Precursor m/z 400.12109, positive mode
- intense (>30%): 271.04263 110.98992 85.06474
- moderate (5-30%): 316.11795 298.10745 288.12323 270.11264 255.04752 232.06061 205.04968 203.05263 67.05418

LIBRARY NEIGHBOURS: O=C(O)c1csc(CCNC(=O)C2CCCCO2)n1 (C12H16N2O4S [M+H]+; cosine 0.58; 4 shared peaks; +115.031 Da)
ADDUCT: [M+H]+
NEUTRAL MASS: 399.1140
FORMULA: C21H21NO5S
SMILES: COc1cccc(C2C(C(=O)c3cccs3)=C(O)C(=O)N2CC2CCCO2)c1
INSTRUMENT: Orbitrap ID-X
COLLISION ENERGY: NCE 30%
